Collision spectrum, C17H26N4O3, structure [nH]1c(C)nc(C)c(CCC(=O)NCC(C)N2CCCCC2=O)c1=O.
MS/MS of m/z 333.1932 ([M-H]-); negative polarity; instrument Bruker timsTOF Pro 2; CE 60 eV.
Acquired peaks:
177.067 11 C9H9N2O2-
176.084 5 C9H10N3O-
175.053 6 C9H7N2O2-
174.066 4 C9H8N3O-
162.043 36 C8H6N2O2-
151.090 4 C8H11N2O-
149.072 100 C8H9N2O-
136.064 65 C7H8N2O-
135.056 66 C7H7N2O-
123.056 19 C6H7N2O-
98.061 63 C5H8NO-
96.046 15 C5H6NO-
